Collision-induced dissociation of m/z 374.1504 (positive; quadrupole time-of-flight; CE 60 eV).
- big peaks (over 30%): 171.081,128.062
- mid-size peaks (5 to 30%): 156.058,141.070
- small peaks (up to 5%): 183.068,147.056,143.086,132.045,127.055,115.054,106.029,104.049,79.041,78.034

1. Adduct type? [M+H]+
2. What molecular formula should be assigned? C22H19N3O3
3. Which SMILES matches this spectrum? COc1ccc2cc(CN(C)C(=O)c3cc(-c4cccnc4)on3)ccc2c1
4. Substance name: N-[(6-methoxynaphthalen-2-yl)methyl]-N-methyl-5-(pyridin-3-yl)-1,2-oxazole-3-carboxamide
